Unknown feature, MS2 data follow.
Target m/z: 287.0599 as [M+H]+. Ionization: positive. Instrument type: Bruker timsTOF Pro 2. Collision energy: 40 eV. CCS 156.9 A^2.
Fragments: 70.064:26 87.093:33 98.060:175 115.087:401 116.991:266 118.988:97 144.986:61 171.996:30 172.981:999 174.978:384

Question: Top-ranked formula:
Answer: C12H12ClFN2O3
Question: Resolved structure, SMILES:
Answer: CN1CCC(NC(=O)c2cc(F)cc(Cl)c2O)C1=O
